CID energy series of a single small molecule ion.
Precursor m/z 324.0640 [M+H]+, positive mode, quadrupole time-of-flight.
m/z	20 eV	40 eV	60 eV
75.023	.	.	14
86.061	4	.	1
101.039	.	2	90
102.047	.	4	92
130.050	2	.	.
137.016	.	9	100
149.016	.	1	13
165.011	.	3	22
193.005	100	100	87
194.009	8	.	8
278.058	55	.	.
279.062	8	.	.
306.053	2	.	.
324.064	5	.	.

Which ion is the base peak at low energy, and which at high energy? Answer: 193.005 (C10H6ClO2+) and 137.016 (C8H6Cl+), respectively.
FRAGMENTS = 278.058 C14H13ClNO3+; 193.005 C10H6ClO2+; 165.011 C9H6ClO+; 149.016 C9H6Cl+; 137.016 C8H6Cl+; 102.047 C8H6+; 101.039 C8H5+
FORMULA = C15H14ClNO5
SMILES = Cc1c(C(=O)N2CCOCC2C(=O)O)oc2c(Cl)cccc12
